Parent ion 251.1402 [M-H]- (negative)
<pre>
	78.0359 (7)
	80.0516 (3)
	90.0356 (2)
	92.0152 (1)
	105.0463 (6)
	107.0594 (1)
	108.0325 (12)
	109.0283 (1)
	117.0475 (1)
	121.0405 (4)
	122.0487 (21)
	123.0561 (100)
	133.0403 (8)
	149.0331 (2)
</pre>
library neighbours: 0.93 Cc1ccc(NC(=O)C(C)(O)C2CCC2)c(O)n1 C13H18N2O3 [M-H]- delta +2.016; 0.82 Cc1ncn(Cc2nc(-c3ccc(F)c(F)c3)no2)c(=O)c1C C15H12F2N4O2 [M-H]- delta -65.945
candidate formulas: C13H20N2O3 (+0.3 ppm), C11H25O4P (-6.2 ppm), C13H23ClF2 (+7.3 ppm), C11H17FN6 (-9.5 ppm); 9 CHNOPSFCl formulas within 10 ppm
formula: C13H20N2O3
precursor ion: C13H19N2O3-
fragments: 123.0561 C6H7N2O-; 122.0487 C6H6N2O-; 108.0325 C5H4N2O-
groups: amide, methoxy, pyridine
smiles: CCC(C)C(OC)C(=O)Nc1ccc(C)nc1O
instrument: Bruker timsTOF Pro 2
collision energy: 60 eV
ccs: 164.2
